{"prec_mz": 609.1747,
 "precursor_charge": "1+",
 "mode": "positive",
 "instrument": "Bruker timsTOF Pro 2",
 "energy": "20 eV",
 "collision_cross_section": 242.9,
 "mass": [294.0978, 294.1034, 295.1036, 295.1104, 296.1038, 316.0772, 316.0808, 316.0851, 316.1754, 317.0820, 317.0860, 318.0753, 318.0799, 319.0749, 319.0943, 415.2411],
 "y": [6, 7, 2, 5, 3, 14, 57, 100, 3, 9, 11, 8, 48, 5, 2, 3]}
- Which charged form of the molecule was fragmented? [2M+Na]+
- Suggest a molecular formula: C14H16ClN3O2
